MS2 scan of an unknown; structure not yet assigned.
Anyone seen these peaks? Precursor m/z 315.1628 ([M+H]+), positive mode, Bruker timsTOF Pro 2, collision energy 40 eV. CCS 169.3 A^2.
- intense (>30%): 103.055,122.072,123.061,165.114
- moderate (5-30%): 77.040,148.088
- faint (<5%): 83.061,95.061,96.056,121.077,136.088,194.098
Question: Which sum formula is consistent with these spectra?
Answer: C17H19FN4O
Question: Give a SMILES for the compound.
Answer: CC(C(=O)N1CCN(c2cccnn2)CC1)c1ccccc1F
